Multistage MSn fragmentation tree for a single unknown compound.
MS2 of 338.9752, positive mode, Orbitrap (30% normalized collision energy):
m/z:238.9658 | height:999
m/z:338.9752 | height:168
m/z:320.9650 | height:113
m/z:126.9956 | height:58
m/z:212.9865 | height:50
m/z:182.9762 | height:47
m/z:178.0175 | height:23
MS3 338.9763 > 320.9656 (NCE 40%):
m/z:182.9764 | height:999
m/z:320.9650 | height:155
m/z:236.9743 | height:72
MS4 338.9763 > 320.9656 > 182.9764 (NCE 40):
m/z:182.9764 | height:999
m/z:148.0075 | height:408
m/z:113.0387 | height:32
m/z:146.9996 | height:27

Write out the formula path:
C14H9Cl2N2O2S+ -(H2O)-> C14H7Cl2N2OS+ -(C5H2N2OS)-> C9H5Cl2+
{"adduct": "[M+H]+", "formula": "C14H8Cl2N2O2S", "smiles": "O=C(Nc1nccs1)c1ccc(-c2ccc(Cl)cc2Cl)o1"}
